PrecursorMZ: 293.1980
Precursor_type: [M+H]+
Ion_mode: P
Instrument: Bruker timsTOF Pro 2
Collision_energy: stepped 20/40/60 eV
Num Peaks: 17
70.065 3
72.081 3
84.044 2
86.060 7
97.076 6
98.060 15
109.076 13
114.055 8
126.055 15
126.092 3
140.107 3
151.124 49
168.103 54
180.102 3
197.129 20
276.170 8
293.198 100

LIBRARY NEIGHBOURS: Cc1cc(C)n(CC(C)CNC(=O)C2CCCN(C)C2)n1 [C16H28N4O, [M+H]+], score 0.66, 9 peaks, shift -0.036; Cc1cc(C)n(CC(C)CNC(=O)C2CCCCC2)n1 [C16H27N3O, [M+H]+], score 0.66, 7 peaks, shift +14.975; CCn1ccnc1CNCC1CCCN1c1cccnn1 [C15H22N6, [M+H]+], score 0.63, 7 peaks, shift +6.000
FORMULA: C15H24N4O2
SMILES: C1CC(C(=O)NCC(C)Cn2nc(C)cc2C)CNC1=O
